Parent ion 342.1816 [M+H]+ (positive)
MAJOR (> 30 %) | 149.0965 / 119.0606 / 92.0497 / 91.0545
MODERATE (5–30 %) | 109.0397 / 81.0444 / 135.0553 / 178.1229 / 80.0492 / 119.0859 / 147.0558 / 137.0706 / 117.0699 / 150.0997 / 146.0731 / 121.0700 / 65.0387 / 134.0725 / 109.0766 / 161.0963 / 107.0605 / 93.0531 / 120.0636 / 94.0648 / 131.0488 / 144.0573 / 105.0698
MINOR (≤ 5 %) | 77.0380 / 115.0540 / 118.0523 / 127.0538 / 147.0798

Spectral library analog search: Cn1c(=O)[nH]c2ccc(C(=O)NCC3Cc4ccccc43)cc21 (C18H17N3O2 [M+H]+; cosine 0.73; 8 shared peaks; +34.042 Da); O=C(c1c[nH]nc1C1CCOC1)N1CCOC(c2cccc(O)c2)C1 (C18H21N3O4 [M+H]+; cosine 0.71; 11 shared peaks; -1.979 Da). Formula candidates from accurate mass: C19H23N3O3 (+1.1 ppm), C14H24ClN7O (+3.6 ppm), C12H20FN9O2 (+5.6 ppm); 42 CHNOPSFCl formulas within 10 ppm. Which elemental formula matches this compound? C19H23N3O3. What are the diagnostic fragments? 91.0545 = benzyl/tropylium. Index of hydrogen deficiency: 10. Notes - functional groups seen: amide, methoxy, benzene ring, pyrazole. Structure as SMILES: COc1ccc2c(c1)CCN(C(=O)c1c[nH]nc1C1CCOC1)CC2. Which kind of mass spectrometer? Bruker timsTOF Pro 2. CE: 60 eV. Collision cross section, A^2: 173.8.
